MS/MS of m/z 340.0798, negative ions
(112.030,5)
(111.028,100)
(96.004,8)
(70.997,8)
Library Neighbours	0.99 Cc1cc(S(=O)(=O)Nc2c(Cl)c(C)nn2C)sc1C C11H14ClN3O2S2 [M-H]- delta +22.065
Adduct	[M-H]-
Candidate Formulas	C14H19N3O3S2 (+0.9 ppm), C13H24ClNO3S2 (-4.5 ppm), C11H18ClF2N5OS (-5.2 ppm); 82 CHNOPSFCl formulas within 10 ppm
Formula	C14H19N3O3S2
Fragments	111.028 C6H7S-, 96.004 C5H4S-
Smiles	c1(C)sc(S(=O)(=O)Nc2cc(C3CCOCC3)[nH]n2)cc1C
Name	4,5-dimethyl-N-[5-(oxan-4-yl)-1H-pyrazol-3-yl]thiophene-2-sulfonamide
Instrument	Bruker timsTOF Pro 2
Collision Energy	60 eV
Ccs	183.2
